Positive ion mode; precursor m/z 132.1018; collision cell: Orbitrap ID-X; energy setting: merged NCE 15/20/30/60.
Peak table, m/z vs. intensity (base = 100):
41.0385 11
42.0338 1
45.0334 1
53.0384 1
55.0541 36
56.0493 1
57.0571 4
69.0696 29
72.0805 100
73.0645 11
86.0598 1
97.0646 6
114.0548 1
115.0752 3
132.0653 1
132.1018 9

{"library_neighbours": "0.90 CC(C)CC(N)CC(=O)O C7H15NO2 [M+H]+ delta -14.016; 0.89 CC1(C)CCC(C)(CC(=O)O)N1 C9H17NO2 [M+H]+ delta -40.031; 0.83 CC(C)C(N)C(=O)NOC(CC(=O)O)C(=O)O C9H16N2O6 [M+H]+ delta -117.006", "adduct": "[M+H]+", "formula": "C6H13NO2", "fragments": "72.0805 C4H10N+; 69.0696 C5H9+; 55.0541 C4H7+", "groups": "carboxylic acid, primary amine", "smiles": "CC(C)C(N)CC(=O)O"}
